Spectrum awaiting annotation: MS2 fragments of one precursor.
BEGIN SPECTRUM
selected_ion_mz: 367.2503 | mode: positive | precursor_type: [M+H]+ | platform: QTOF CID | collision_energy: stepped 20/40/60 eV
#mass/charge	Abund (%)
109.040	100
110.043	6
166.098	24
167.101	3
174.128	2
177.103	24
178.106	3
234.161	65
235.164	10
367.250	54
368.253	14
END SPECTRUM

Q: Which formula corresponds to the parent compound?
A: C22H30N4O
Q: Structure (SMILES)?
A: Cc1c(C(=O)NCC(C)N2CCc3ccccc3C2)cnn1C1CCCC1
